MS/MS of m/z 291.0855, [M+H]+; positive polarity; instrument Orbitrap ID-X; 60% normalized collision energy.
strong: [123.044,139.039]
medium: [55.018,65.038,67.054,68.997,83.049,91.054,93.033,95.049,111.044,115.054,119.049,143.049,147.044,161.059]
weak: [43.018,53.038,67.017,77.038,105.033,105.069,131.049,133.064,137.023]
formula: C15H14O6
smiles: Oc1cc(O)c2c(c1)OC(c1ccc(O)c(O)c1)C(O)C2
name: (+)-catechin
reported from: Camellia sinensis, Vitis vinifera, Malus pumila, Malus domestica and others
